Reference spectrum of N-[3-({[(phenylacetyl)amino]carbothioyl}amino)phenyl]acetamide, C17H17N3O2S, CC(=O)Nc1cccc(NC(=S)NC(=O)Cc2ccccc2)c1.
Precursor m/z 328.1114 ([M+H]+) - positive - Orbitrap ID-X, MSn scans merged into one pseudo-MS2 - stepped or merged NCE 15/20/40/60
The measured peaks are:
S, over 30%: m/z 91.054 [C7H7+]; 93.057 [C6H7N+]; 136.075 [C8H10NO+]; 151.032 [C7H7N2S+]; 193.043 [C9H9N2OS+]; 210.070 [C9H12N3OS+]
M, 5 to 30%: m/z 43.018 [C2H3O+]; 65.038; 66.046; 92.049 [C6H6N+]; 109.076 [C6H9N2+]; 151.086 [C8H11N2O+]; 328.111 [C17H18N3O2S+]
W, up to 5%: m/z 90.034 [C6H4N+]; 110.060; 134.060 [C8H8NO+]
